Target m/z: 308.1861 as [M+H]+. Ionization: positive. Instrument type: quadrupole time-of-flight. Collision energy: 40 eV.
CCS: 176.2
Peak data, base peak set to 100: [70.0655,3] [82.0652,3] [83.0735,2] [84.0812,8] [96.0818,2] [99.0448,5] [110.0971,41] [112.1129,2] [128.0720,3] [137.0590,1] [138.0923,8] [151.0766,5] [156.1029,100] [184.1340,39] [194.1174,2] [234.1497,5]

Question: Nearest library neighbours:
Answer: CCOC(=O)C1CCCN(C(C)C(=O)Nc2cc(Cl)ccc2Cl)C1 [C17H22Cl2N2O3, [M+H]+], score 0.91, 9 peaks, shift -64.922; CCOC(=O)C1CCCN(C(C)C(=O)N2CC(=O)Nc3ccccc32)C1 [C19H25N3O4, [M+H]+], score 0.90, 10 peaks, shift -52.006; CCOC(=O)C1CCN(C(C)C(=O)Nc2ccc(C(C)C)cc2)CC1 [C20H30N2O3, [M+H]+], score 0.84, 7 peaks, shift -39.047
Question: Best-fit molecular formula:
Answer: C17H25NO4
Question: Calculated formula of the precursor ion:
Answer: C17H26NO4+
Question: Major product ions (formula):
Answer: 184.1340 C10H18NO2+, 156.1029 C8H14NO2+, 138.0923 C8H12NO+, 110.0971 C7H12N+, 84.0812 C5H10N+
Question: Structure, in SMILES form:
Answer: CCOC(=O)C1CCCN(CCOc2cccc(OC)c2)C1
